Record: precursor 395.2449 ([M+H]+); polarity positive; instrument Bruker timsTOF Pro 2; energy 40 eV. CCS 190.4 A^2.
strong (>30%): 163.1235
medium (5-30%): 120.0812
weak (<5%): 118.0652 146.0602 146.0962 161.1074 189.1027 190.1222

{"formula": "C23H30N4O2", "smiles": "O=C(NCc1ccc(CN2CCOCC2)cc1)N1CCN(c2ccccc2)CC1", "name": "N-({4-[(morpholin-4-yl)methyl]phenyl}methyl)-4-phenylpiperazine-1-carboxamide"}
